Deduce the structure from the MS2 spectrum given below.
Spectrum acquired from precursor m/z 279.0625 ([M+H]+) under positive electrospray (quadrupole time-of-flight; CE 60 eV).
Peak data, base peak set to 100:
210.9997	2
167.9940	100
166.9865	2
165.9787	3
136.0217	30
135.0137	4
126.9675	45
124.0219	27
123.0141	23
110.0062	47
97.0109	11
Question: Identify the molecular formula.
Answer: C13H14N2OS2
Question: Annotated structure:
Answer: CC(NC(=O)c1cnc(-c2ccsc2)s1)C1CC1
